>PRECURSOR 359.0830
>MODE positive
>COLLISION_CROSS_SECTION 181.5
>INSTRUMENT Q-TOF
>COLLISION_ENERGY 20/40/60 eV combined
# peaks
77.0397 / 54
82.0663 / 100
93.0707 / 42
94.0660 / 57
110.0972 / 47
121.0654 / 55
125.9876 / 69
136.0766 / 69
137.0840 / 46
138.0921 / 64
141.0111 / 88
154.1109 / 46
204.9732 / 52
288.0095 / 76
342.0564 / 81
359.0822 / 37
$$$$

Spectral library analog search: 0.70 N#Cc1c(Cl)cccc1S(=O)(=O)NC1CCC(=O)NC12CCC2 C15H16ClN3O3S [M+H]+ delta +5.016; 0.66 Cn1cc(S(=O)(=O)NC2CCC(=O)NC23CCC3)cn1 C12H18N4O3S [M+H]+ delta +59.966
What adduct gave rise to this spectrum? [M+H]+
Formula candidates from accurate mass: C15H19ClN2O4S (+0.9 ppm), C9H20ClN6O3PS (+3.8 ppm), C29H10 (-7.1 ppm), C9H17F2N6O3PS (-8.7 ppm), C9H8F6N8O (+8.9 ppm); 138 CHNOPSFCl formulas within 10 ppm
Molecular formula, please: C15H19ClN2O4S
Major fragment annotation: 342.0564 C15H17ClNO4S+; 141.0111 C5H5N2OS+; 82.0663 C5H8N+
Losses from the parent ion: H3N (ammonia) to 342.0564
Which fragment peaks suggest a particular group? 77.0397 = phenyl
Groups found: lactam; methoxy; sulfonamide; benzene ring; aryl chloride
Any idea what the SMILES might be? c1cc(Cl)c(S(=O)(=O)NC2CCC(=O)NC2C2CC2)cc1OC
